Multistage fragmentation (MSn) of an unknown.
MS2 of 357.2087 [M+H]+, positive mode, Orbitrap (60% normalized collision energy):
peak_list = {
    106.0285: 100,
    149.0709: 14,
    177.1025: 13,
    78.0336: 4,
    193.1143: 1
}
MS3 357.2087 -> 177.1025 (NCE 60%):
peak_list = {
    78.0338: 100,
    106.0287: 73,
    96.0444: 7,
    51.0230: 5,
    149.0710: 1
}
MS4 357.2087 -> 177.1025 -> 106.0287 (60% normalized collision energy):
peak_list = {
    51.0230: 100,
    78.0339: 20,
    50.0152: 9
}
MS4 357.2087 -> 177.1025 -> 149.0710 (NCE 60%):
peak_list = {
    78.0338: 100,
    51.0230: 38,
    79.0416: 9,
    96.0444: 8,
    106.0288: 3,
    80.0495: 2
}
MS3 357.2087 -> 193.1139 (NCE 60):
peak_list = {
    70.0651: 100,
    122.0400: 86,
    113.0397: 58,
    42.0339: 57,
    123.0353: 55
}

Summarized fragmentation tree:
C20H26FN4O+ -(C10H13FN2)-> C10H13N2O+ -(C4H9N)-> C6H4NO+
C20H26FN4O+ -(C10H13FN2)-> C10H13N2O+ -(C2H4)-> C8H9N2O+
C20H26FN4O+ -(C9H12N2O)-> C11H14FN2+
- Formula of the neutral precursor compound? C20H25FN4O
- Name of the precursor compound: Niaprazine
- Please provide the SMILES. CC(CCN1CCN(c2ccc(F)cc2)CC1)NC(=O)c1cccnc1
